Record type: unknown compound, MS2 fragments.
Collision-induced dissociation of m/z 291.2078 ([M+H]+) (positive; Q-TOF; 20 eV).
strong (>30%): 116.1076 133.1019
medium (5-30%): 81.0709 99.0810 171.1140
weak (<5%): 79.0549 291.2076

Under [M+H]+, neutral M equals 291.2078 - 1.0073 = 290.2005 Da.
A 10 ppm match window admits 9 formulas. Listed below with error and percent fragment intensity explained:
C14H27FN2O3 -0.2 ppm, 41%
C10H26N8S +1.4 ppm, 42%
C17H26N2O2 +3.8 ppm, 100%
C10H23FN8O +9.1 ppm, 42%
The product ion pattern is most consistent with C17H26N2O2 (mass error +3.8 ppm, RDBE 6).
Diagnostic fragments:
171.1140 C8H15N2O2+, loss of C9H12
133.1019 C10H13+, loss of C7H14N2O2
116.1076 C6H14NO+, loss of C11H13NO
99.0810 C6H11O+, loss of C11H16N2O
81.0709 C6H9+, loss of C11H18N2O2
The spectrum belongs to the C17H26N2O2 compound c1(C)cc(C)cc(C)c1CNC(=O)NC1CC(CCO)C1.
